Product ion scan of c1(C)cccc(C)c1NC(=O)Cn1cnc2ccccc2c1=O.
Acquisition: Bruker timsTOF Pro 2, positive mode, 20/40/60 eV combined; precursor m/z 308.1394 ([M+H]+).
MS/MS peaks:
LARGE, >30%: 147.056 / 308.140
MEDIUM, 5-30%: 91.054 / 105.070 / 118.066 / 119.073 / 120.081 / 134.097
CCS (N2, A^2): 173.7
